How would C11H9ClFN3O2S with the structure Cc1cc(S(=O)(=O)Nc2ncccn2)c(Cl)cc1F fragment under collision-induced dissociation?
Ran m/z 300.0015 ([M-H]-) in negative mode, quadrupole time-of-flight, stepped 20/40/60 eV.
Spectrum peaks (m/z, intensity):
77.966 ... 0.02 [NO2S-]
92.025 ... 0.81 [C4H2N3-]
94.041 ... 0.63 [C4H4N3-]
172.045 ... 0.03
173.051 ... 0.03
200.062 ... 0.22
236.040 ... 1.00
264.028 ... 0.07 [C11H7FN3O2S-]
300.003 ... 0.91 [C11H8ClFN3O2S-]
